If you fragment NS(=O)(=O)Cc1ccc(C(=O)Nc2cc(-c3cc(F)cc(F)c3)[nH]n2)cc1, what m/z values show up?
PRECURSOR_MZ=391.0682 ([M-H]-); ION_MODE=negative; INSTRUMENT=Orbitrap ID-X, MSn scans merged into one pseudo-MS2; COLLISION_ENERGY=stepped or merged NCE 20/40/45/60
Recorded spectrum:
> 30 %: 193.046 194.053 [C9H6F2N3-] 220.033 [C10H4F2N3O-]. 5–30 %: 97.008 [C8H-] 117.015 137.021 164.032 [C9H4F2N-] 391.068 [C17H13F2N4O3S-].
